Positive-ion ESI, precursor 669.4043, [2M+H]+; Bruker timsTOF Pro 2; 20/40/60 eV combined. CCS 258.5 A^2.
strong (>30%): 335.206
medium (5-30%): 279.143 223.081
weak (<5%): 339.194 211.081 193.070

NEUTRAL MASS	334.1980
FORMULA	C15H25F3N4O
SMILES	CC(C)Cn1c(CC(F)(F)F)nnc1N1CCOC(C(C)C)C1
